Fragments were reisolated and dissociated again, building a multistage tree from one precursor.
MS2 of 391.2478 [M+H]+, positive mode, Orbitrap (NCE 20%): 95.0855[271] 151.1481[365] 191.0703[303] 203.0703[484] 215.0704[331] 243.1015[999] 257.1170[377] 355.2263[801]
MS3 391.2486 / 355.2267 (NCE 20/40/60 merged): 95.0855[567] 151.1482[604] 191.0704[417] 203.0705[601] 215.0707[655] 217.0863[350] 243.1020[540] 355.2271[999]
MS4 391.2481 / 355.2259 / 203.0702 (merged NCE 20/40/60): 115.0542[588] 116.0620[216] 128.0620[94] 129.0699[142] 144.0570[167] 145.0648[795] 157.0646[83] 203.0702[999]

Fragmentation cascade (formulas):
C23H35O5+, minus H4O2 gives C23H31O3+, minus C11H20 gives C12H11O3+
{"formula": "C23H34O5", "class": "Benzenoids > Benzene and substituted derivatives > Phenoxyacetic acid derivatives", "name": "Treprostinil", "smiles": "CCCCCC(O)CCC1C(O)CC2Cc3c(cccc3OCC(=O)O)CC21"}
